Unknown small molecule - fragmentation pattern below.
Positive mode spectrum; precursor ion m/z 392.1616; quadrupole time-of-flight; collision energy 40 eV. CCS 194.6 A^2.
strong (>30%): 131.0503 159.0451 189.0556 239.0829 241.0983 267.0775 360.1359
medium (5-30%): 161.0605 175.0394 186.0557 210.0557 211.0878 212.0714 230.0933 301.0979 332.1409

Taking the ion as [M+H]+, the neutral mass is 392.1616 - 1.0073 = 391.1543 Da.
A 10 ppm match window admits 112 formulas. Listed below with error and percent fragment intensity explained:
C10H24F2N7O5P -0.3 ppm, 93%
C15H21N9O2S +1.1 ppm, 100%
C22H21N3O4 +2.9 ppm, 100%
Coverage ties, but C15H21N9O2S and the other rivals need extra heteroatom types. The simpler C22H21N3O4 is right (+2.9 ppm; RDBE 14).
Fragments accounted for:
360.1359 C21H18N3O3+, loss of methanol (CH4O)
332.1409 C20H18N3O2+, loss of C2H4O2
267.0775 C15H11N2O3+, loss of C7H11NO
189.0556 C11H9O3+, loss of C11H13N3O
186.0557 C11H8NO2+, loss of C11H14N2O2
175.0394 C10H7O3+, loss of C12H15N3O
161.0605 C10H9O2+, loss of C12H13N3O2
159.0451 C10H7O2+, loss of C12H15N3O2
131.0503 C9H7O+, loss of C13H15N3O3
Fragmentation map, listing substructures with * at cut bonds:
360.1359 *Cc1c(C(=O)Nc2c(C)n(C)n(-c3ccccc3)c2=O)oc2ccccc12
189.0556 *C(=O)c1oc2ccccc2c1COC
175.0394 *OCc1c(C(*)=O)oc2ccccc12
161.0605 *c1oc2ccccc2c1COC
Compound: N-(1,5-dimethyl-3-oxo-2-phenyl-2,3-dihydro-1H-pyrazol-4-yl)-3-(methoxymethyl)-1-benzofuran-2-carboxamide. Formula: C22H21N3O4. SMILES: COCc1c(C(=O)Nc2c(C)n(C)n(-c3ccccc3)c2=O)oc2ccccc12.
